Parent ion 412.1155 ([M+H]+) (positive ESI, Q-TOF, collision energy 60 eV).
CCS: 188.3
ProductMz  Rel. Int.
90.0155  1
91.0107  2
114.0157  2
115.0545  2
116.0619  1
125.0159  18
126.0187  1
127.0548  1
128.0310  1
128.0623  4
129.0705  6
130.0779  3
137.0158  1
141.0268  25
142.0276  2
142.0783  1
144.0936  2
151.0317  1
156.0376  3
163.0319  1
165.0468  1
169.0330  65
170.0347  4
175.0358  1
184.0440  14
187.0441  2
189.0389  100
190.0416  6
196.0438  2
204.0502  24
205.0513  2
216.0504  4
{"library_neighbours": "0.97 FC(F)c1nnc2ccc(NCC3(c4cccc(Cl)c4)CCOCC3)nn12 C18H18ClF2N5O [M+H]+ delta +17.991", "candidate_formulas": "C11H24Cl2FN5O6 (-1.3 ppm), C18H17ClF3N5O (+2.1 ppm), C13H27Cl2NO9 (+4.7 ppm), C16H25Cl2FN3O2P (+8.9 ppm); 196 CHNOPSFCl formulas within 10 ppm", "formula": "C18H17ClF3N5O", "fragments": "189.0389 C6H4F3N4+", "smiles": "FC(F)(F)c1nnc2ccc(NCC3(c4cccc(Cl)c4)CCOCC3)nn12"}
